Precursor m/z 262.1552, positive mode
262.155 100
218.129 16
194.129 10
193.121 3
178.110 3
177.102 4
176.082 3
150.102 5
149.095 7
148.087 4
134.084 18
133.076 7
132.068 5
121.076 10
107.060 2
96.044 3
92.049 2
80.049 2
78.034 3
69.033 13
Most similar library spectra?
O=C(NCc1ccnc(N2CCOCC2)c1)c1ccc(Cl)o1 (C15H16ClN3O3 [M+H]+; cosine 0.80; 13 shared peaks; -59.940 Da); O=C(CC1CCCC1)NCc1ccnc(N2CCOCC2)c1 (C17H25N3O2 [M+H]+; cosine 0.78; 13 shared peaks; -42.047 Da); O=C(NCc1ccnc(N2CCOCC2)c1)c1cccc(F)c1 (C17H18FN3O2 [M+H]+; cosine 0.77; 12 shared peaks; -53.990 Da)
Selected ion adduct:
[M+H]+
Candidate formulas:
C14H19N3O2 (+0.8 ppm), C7H19N9S (-1.9 ppm), C11H20FN3O3 (-3.6 ppm), C9H20ClN7 (+4.0 ppm)
Formula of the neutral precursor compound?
C14H19N3O2
Which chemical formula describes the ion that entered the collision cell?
C14H20N3O2+
Annotated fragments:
218.129 C12H16N3O+; 194.129 C10H16N3O+; 134.084 C8H10N2+; 121.076 C7H9N2+; 69.033 C4H5O+
Elucidated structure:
O=C(NCc1ccnc(N2CCOCC2)c1)C1CC1
MS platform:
Orbitrap ID-X, MSn scans merged into one pseudo-MS2
Which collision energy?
merged NCE 20/40/45/60
